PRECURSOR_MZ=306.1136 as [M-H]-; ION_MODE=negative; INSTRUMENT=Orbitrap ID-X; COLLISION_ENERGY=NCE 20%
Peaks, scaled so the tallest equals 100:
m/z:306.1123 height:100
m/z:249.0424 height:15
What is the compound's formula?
C19H17NO3
Structure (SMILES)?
CC(C)(C)C(=O)Nc1ccc2c(c1)C(=O)C(=O)c1ccccc1-2
